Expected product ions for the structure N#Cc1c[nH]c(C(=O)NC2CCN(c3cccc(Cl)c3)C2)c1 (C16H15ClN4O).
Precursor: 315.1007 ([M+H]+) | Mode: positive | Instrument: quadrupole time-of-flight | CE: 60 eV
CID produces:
strong (>30%): 138.0108 111.0001
medium (5-30%): 180.0576 178.0421 164.0269 144.0808 143.0735 140.0264 130.0655 119.0242 117.0579 91.0298
CCS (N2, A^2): 182.1
